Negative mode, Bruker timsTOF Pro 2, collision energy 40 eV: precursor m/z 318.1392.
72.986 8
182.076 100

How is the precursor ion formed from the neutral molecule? [M-H]-
Deduce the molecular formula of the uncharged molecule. C15H21N5OS
Structure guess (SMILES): C1CC1N(CCC#N)C(=O)Nc1nnc(C2CCCCC2)s1
